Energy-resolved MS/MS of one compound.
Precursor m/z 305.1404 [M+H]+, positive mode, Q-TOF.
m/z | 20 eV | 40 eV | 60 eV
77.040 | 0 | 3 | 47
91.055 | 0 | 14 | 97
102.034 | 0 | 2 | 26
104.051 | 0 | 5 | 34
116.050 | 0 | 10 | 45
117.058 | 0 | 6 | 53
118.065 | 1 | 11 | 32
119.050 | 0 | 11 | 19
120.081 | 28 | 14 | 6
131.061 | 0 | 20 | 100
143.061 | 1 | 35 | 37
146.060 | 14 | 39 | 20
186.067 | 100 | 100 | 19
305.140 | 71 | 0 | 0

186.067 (C10H8N3O+) is most intense at low collision energy but is overtaken by 131.061 (C8H7N2+) at high collision energy.
Fragments: 186.067 C10H8N3O+, 146.060 C9H8NO+, 143.061 C9H7N2+, 131.061 C8H7N2+, 120.081 C8H10N+, 118.065 C8H8N+, 117.058 C8H7N+, 116.050 C8H6N+
Formula: C18H16N4O
Smiles: O=C(Nc1cnn(-c2ccccc2)c1)N1Cc2ccccc2C1
